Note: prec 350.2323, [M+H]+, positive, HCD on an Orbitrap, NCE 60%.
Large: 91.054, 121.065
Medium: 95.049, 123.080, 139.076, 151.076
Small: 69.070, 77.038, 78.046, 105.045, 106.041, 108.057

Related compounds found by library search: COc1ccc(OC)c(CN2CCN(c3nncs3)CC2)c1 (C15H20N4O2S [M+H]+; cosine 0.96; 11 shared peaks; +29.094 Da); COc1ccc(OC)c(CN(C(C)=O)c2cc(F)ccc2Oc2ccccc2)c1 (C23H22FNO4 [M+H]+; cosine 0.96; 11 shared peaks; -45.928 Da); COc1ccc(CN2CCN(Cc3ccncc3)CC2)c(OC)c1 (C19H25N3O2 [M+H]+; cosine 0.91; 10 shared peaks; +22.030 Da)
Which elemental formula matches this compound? C20H31NO4
Fragment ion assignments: 151.076 C9H11O2+, 139.076 C8H11O2+, 123.080 C8H11O+, 121.065 C8H9O+, 108.057 C7H8O+, 106.041 C7H6O+, 95.049 C6H7O+, 91.054 C7H7+
Write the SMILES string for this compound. COc1ccc(OC)c(CN(CCO)C(=O)CC2CCCCCC2)c1
